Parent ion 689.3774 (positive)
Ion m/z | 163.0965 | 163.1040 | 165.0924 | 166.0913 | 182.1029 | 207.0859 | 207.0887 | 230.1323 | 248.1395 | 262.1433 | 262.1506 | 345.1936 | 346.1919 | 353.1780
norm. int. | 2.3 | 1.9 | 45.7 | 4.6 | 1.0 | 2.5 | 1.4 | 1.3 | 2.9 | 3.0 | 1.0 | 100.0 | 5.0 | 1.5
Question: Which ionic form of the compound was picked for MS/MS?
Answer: [2M+H]+
Question: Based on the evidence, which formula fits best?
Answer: C18H24N4O3
Question: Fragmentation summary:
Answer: 345.1936 C18H25N4O3+, 165.0924 C10H13O2+
Question: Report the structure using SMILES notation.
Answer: Cc1oc(C(C)(C)C)cc1C(=O)N1CCC(C(=O)Nc2cn[nH]c2)C1
Question: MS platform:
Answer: Bruker timsTOF Pro 2
Question: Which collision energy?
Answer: 40 eV
Question: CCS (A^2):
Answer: 270.7
